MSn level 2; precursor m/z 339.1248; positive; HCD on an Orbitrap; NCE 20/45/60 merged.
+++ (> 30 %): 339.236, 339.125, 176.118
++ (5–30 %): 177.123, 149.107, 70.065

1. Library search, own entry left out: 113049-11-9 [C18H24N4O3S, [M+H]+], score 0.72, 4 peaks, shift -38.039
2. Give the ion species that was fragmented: [M+Na]+
3. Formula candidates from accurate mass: C12H25FO6S (0.0 ppm), C16H20N4OS (-0.6 ppm), C11H20F4N4S (+3.5 ppm), C9H17FN10S (+4.2 ppm), C13H26F2O2S2 (+4.3 ppm); 22 CHNOPSFCl formulas within 5 ppm
4. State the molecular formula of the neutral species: C16H20N4OS
5. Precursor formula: C16H20N4NaOS+
6. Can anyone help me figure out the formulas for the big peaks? 70.065 C4H8N+
7. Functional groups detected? lactam, tertiary amine, aniline nitrogen, benzene ring, thiazole
8. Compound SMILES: CN1CCC(N(C)Cc2csc(Nc3ccccc3)n2)C1=O
